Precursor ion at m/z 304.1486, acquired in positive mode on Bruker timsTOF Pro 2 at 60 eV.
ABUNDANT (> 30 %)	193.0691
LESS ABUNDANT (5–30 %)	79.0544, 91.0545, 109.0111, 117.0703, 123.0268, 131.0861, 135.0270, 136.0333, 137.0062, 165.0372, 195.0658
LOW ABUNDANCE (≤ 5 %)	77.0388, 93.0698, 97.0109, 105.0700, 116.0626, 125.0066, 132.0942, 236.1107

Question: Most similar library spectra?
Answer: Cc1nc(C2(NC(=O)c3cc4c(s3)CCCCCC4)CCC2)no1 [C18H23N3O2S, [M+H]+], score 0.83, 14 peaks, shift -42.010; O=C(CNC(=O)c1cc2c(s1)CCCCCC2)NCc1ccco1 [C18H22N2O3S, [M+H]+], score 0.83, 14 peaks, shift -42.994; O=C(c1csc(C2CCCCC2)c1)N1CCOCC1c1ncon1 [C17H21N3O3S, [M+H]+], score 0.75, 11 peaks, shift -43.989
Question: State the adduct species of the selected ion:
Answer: [M+H]+
Question: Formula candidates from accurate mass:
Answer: C16H21N3OS (+2.6 ppm), C15H26ClNOS (-3.4 ppm), C18H19F2NO (-7.1 ppm), C10H21ClF3N5 (-8.0 ppm), C13H25N3OS2 (-8.5 ppm); 29 CHNOPSFCl formulas within 10 ppm
Question: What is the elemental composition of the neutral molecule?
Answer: C16H21N3OS
Question: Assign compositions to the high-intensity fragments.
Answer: 193.0691 C11H13OS+, 137.0062 C7H5OS+, 136.0333 C8H8S+, 123.0268 C7H7S+, 109.0111 C6H5S+
Question: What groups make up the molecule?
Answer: amide; thiophene; imidazole
Question: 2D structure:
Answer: CCC1CCc2sc(C(=O)NCCn3ccnc3)cc2C1
